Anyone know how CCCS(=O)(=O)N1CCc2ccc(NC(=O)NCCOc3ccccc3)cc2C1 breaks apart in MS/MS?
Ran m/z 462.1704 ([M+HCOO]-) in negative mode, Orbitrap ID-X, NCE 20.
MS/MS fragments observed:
m/z 44.9977 [4] 93.0340 [100](C6H5O-) 253.1008 [11](C12H17N2O2S-) 322.1225 [41](C15H20N3O3S-) 416.1650 [10](C21H26N3O4S-).
